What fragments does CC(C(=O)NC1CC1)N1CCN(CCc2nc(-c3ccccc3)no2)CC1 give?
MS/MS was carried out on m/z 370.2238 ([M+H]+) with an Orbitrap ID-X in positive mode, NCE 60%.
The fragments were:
M/Z,rel_int,annotation
70.0652,5,C4H8N+
82.0653,12,C5H8N+
83.0605,4,C4H7N2+
84.0809,5,C5H10N+
97.0763,8,C5H9N2+
98.0841,100,C5H10N2+
113.1077,11,C6H13N2+
125.1077,39,C7H13N2+
